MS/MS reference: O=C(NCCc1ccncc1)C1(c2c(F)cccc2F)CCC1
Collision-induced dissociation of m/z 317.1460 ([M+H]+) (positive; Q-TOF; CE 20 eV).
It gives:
peak_mz	norm. int.
106.066	100.0
317.147	15.5
212.089	12.3
CCS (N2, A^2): 168.9
